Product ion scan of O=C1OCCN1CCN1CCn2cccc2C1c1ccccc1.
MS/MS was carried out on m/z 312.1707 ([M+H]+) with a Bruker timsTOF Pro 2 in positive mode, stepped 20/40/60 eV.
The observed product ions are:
mz = [91.0548, 114.0557, 121.0769, 134.0847, 182.0974, 208.1129, 225.1397, 312.1713]
height = [34, 35, 19, 32, 35, 12, 97, 100]
ion = ["C7H7+", "C5H8NO2+", "C7H9N2+", "C8H10N2+", "C13H12N+", "C15H14N+", "C15H17N2+", "C18H22N3O2+"]
